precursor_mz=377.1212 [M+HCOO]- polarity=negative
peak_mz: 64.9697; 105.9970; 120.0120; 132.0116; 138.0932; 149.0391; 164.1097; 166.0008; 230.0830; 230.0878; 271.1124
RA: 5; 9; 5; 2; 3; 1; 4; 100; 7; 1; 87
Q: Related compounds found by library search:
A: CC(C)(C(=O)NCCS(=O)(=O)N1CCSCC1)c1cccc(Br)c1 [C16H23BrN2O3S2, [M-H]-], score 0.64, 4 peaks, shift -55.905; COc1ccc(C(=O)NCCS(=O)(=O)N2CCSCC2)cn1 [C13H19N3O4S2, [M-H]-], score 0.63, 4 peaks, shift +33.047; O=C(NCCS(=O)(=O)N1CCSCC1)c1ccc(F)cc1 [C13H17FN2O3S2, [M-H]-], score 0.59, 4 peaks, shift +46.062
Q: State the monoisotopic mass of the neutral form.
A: 332.1228
Q: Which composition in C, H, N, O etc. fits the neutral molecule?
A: C14H24N2O3S2
Q: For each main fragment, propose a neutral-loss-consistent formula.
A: 271.1124 C12H19N2O3S-; 166.0008 C4H8NO2S2-; 164.1097 C10H14NO-; 120.0120 C3H6NO2S-; 105.9970 C2H4NO2S-; 64.9697 HO2S-
Q: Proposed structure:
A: O=C(NCCS(=O)(=O)N1CCSCC1)C1CC2CCC1C2
Q: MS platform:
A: Bruker timsTOF Pro 2
Q: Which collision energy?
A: 40 eV
Q: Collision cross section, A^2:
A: 187.6
